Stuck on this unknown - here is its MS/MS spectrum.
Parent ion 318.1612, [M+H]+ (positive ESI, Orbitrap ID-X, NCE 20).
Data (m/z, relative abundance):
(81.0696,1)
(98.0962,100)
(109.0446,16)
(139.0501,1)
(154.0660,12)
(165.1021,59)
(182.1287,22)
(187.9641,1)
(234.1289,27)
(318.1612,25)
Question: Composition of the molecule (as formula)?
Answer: C17H20FN3O2
Question: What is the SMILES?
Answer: Cc1noc(C2(NC(=O)Cc3ccc(F)cc3)CCCCC2)n1
